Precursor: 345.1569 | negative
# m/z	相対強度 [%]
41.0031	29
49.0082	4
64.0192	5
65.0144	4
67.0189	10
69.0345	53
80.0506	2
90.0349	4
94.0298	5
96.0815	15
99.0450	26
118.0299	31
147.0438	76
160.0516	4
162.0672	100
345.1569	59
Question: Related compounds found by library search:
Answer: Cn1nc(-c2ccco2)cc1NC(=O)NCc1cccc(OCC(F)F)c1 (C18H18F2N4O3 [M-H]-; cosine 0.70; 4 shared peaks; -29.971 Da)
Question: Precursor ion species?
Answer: [M-H]-
Question: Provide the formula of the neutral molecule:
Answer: C17H22N4O4
Question: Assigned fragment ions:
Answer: 162.0672 C8H8N3O-, 147.0438 C7H5N3O-, 118.0299 C7H4NO-, 99.0450 C5H7O2-, 96.0815 C6H10N-, 69.0345 C4H5O-, 67.0189 C4H3O-, 41.0031 C2HO-
Question: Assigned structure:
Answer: Cn1nc(-c2ccco2)cc1NC(=O)N1CCOC2(CCCOC2)C1
Question: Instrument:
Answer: Orbitrap ID-X, MSn scans merged into one pseudo-MS2
Question: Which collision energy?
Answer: merged NCE 20/40/45/60
